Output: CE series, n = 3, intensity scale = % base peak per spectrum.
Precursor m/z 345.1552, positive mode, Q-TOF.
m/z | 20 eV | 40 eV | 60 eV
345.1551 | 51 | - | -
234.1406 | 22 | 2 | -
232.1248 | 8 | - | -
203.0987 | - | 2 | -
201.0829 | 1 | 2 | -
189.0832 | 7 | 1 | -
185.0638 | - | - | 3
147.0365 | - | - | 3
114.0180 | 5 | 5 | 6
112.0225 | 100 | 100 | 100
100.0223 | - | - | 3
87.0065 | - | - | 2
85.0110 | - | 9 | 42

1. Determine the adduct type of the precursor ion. [M+H]+
2. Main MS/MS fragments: 234.1406 C13H17FN3+, 112.0225 C5H6NS+
3. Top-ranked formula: C18H21FN4S
4. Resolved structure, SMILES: Cc1ncsc1CN(C)CC1CCN(c2cccc(F)c2C#N)C1
